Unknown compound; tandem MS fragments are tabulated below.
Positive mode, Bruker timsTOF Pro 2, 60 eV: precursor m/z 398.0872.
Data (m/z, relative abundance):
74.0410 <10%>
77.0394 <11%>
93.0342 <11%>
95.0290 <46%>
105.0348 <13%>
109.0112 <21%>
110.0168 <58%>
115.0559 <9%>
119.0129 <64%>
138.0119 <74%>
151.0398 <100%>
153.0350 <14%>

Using [M+H]+, the arithmetic 398.0872 - 1.0073 gives 397.0799 Da for M.
Accurate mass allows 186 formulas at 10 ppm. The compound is C18H17F2NO5S (+0.9 ppm, 10 rings plus double bonds).
Taking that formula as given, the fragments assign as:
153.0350 C8H6FO2+, loss of C10H12FNO3S
119.0129 C7H3O2+, loss of C11H15F2NO3S
109.0112 C6H5S+, loss of C12H13F2NO5
Everything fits COc1cccc(C(=O)N2CCS(=O)(=O)c3ccccc3C2)c1OC(F)F, a C18H17F2NO5S molecule.
